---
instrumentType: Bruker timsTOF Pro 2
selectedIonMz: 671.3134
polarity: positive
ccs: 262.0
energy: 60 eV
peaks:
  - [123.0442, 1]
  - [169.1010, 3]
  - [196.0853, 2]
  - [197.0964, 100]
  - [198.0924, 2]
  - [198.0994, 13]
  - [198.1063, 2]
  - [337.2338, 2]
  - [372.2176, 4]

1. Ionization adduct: [2M+H]+
2. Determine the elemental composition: C21H21NO3
3. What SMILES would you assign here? COc1ccc(C(NC(=O)c2cc(C)oc2C)c2ccccc2)cc1
